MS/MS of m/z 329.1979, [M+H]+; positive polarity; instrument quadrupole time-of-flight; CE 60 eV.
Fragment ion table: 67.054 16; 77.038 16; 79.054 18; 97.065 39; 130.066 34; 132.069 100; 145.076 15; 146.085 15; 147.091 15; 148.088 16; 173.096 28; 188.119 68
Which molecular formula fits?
C18H24N4O2
Output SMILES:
Cc1cc(C)n(-c2cccc(NC(=O)C(N)C3CCOCC3)c2)n1
Putative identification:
2-amino-N-[3-(3,5-dimethyl-1H-pyrazol-1-yl)phenyl]-2-(oxan-4-yl)acetamide
